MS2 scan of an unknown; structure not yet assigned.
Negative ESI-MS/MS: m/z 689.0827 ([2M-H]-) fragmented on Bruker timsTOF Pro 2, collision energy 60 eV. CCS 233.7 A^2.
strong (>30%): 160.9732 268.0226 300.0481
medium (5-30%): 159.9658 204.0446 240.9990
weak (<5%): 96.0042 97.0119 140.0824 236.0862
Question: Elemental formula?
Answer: C12H15N3O5S2
Question: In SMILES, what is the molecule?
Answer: COCCn1cc(NS(=O)(=O)c2cc(C(=O)O)sc2C)cn1
